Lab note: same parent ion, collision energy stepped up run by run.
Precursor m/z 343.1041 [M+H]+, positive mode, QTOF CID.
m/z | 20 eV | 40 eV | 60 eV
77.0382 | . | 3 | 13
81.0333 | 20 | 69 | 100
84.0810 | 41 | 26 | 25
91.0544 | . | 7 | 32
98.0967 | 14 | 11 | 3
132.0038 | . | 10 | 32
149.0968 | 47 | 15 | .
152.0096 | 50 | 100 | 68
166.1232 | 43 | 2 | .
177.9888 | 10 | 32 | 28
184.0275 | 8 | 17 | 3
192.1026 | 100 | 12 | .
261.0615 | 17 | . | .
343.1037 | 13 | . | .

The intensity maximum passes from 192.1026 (C11H14NO2+) at low energy to 81.0333 (C5H5O+) at high energy.
Key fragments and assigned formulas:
261.0615 C9H11F2N4OS+, 192.1026 C11H14NO2+, 177.9888 C4H2F2N3OS+, 166.1232 C10H16NO+, 152.0096 C3H4F2N3S+, 98.0967 C6H12N+, 91.0544 C7H7+, 84.0810 C5H10N+
From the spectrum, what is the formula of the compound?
C14H16F2N4O2S
Compound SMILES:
CC1CCN(C(=O)Nc2nnc(C(F)F)s2)C(c2ccco2)C1
